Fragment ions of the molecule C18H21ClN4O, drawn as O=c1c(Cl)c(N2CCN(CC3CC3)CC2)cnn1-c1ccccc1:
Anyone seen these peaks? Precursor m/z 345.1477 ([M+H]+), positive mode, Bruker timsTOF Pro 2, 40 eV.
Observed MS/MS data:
303.1004: 6
291.1017: 100
288.0778: 7
268.1317: 10
267.1244: 4
260.0590: 11
255.1241: 11
248.0587: 15
232.0284: 6
207.0329: 5
198.0475: 9
77.0388: 8
CCS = 191.4
